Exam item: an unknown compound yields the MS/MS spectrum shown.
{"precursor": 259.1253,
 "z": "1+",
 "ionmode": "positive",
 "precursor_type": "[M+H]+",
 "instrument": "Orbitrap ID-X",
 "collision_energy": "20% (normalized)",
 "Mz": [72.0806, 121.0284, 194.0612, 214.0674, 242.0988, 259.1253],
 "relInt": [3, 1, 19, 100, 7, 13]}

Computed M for [M+H]+: 259.1253 - 1.0073 = 258.1180
Formula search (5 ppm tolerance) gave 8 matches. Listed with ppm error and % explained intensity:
C12H16F2N2O2 +0.2 ppm, 85%
C7H17ClF2N6 +3.5 ppm, 2%
C15H18N2S -4.1 ppm, 2%
C9H17F3N2O3 -4.3 ppm, 2%
Discriminating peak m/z 121.0284: C12H16F2N2O2 explains as C7H5O2+; C15H18N2S has no candidate.
Fragment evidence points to C12H16F2N2O2; deviation +0.2 ppm, 5 rings plus double bonds.
Fragments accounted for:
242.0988 C12H14F2NO2+, loss of ammonia (H3N)
214.0674 C10H10F2NO2+, loss of dimethylamine or ethylamine (C2H7N)
194.0612 C10H9FNO2+, loss of C2H8FN
Substructure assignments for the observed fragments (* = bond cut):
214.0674 *CCNC(=O)c1ccccc1OC(F)F
These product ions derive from CCNCCNC(=O)c1ccccc1OC(F)F, molecular formula C12H16F2N2O2.
